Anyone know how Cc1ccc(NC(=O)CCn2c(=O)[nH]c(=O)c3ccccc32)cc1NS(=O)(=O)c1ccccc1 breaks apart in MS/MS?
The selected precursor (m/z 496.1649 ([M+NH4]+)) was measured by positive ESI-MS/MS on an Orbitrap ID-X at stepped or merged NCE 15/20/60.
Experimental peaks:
m/z,RA,label
217.061,1.00,C11H9N2O3+
132.044,0.27,C8H6NO+
163.050,0.22,C8H7N2O2+
55.018,0.21,C3H3O+
175.050,0.13,C9H7N2O2+
150.055,0.11,
122.084,0.04,C7H10N2+
479.139,0.04,C24H23N4O5S+
